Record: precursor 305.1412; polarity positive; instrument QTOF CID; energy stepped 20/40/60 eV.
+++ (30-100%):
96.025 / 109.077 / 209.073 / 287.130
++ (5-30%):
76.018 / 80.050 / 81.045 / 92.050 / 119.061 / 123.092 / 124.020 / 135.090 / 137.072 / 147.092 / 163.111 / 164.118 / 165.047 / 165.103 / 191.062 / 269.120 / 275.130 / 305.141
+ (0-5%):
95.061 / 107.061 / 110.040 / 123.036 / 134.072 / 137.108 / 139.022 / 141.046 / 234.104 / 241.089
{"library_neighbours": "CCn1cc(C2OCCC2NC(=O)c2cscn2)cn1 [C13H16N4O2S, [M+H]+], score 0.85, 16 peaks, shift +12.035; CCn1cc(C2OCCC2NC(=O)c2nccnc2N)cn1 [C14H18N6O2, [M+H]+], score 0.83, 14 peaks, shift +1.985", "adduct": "[M+H]+", "neutral_mass": "304.1336", "candidate_formulas": "C15H17FN4O2 (+1.2 ppm), C10H18ClFN8 (+4.0 ppm), C12H21FN4O2S (-9.9 ppm); 35 CHNOPSFCl formulas within 10 ppm", "formula": "C15H17FN4O2", "precursor_ion": "C15H18FN4O2+", "neutral_losses": "H2O (water) to 287.130", "smiles": "c1c(C2OCCC2NC(=O)c2ccc(F)cn2)cnn1CC"}
